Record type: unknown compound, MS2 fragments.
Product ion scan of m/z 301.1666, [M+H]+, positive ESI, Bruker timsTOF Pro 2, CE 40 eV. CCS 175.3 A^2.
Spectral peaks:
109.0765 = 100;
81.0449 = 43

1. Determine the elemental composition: C16H20N4O2
2. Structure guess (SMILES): CCn1cc(CNc2nc3cc(CCOC)ccc3o2)cn1
